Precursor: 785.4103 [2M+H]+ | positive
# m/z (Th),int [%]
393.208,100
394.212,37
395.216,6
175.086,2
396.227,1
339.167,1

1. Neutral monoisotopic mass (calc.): 392.2012
2. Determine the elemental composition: C23H25FN4O
3. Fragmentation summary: 393.208 C23H26FN4O+
4. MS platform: Bruker timsTOF Pro 2
5. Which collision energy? 40 eV
6. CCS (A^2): 289.1
